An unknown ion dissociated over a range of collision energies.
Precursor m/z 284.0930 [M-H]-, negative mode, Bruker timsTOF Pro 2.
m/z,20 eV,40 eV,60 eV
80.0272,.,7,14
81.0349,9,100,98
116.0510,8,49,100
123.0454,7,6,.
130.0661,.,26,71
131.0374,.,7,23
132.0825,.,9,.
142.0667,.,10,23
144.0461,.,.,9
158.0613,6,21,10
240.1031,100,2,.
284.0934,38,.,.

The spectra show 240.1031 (C15H14NO2-) as the strongest signal at low energy, with 116.0510 (C8H6N-) taking its place at high energy.
formula: C16H15NO4
smiles: Cc1ccc(C(=O)N2CC(CC(=O)O)c3ccccc32)o1
